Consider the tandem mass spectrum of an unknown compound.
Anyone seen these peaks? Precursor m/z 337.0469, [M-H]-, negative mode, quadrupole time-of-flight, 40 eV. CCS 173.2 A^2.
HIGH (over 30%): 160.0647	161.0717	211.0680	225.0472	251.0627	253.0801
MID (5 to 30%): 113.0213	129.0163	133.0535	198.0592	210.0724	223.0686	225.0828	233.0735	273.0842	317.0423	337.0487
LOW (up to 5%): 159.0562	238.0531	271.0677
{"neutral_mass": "338.0537", "precursor_ion": "C15H11F2N2O3S-", "fragments": "161.0717 C9H9N2O-; 160.0647 C9H8N2O-; 113.0213 C6H3F2-", "formula": "C15H12F2N2O3S", "rdbe": "10", "groups": "lactam, aniline nitrogen, sulfonamide, benzene ring, aryl fluoride", "smiles": "O=C1CCc2cc(NS(=O)(=O)c3cccc(F)c3F)ccc2N1", "name": "2,3-difluoro-N-(2-oxo-1,2,3,4-tetrahydroquinolin-6-yl)benzene-1-sulfonamide"}
